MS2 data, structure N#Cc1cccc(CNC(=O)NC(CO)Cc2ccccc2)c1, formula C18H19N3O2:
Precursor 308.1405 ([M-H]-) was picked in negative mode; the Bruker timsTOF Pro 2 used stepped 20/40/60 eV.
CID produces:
# strong
174.0673 [C9H8N3O-]
# medium
131.0609 [C8H7N2-] 176.0705 [C10H10NO2-]
# weak
84.0090 [C3H2NO2-] 102.0353 [C7H4N-] 132.0833 [C9H10N-]
Collision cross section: 178.1
